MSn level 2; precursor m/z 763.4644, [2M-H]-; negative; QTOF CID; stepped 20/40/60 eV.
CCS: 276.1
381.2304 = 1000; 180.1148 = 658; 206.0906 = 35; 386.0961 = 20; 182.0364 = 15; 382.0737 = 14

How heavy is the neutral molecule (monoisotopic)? 382.2369. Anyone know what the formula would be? C22H30N4O2. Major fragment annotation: 381.2304 C22H29N4O2-, 180.1148 C9H14N3O-. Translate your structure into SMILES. C1CCc2ccccc2C(NC(=O)NCc2c(CC)c(CC)n[nH]c2=O)C1C.
